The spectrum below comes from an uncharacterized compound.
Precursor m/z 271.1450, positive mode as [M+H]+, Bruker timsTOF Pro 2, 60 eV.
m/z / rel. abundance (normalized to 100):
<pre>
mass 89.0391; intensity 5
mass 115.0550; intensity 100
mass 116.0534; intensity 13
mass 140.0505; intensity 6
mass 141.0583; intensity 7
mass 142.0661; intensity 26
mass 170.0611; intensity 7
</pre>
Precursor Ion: C16H19N2O2+
Formula: C16H18N2O2
Smiles: c1cc(C)nc2c(C(=O)N3CCCC3CO)cccc12
Name: [(2S)-1-(2-methylquinoline-8-carbonyl)pyrrolidin-2-yl]methanol
